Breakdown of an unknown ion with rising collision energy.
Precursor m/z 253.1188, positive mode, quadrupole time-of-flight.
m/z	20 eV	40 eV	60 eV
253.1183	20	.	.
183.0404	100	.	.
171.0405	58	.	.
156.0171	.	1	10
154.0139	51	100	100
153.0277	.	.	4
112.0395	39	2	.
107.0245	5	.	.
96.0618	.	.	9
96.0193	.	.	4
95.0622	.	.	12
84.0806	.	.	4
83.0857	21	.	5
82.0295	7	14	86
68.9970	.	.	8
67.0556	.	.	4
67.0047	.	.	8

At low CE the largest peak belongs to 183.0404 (C7H7N2O4+); by high CE, 154.0139 (C6H4NO4+) is largest.
Adduct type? [M+H-H2O]+. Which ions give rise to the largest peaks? 183.0404 C7H7N2O4+; 171.0405 C6H7N2O4+; 156.0171 C5H4N2O4+; 154.0139 C6H4NO4+; 112.0395 C5H6NO2+; 83.0857 C6H11+; 82.0295 C4H4NO+. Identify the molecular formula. C12H18N2O5. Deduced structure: CCC(C)C(O)CNC(=O)c1cc(C(=O)OC)on1.
